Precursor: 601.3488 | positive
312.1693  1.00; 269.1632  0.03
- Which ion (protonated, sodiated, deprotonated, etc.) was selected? [2M+Na]+
- what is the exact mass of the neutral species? 289.1790
- Give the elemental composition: C16H23N3O2
- Identify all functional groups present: amide; urea; benzene ring
- SMILES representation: CCCc1ccc(C(=O)N2CCCN(C(N)=O)CC2)cc1
- Which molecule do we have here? 4-(4-propylbenzoyl)-1,4-diazepane-1-carboxamide
- MS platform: Bruker timsTOF Pro 2
- Collision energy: 60 eV
- CCS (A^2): 249.0
